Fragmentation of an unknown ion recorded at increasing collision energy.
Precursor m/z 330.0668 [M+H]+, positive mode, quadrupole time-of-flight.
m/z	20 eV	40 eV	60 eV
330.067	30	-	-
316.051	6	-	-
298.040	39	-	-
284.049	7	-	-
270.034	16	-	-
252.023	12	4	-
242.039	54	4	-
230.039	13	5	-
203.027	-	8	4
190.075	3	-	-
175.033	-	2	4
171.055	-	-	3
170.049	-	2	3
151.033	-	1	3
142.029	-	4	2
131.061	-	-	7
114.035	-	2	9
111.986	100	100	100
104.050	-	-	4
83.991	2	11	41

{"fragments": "298.040 C13H8N5O2S+, 111.986 C4H2NOS+, 83.991 C3H2NS+", "formula": "C14H11N5O3S", "smiles": "c1(C(=O)Nc2cccc(-n3cc(C(=O)OC)nn3)c2)cscn1", "name": "methyl 1-[3-(1,3-thiazole-4-amido)phenyl]-1H-1,2,3-triazole-4-carboxylate"}
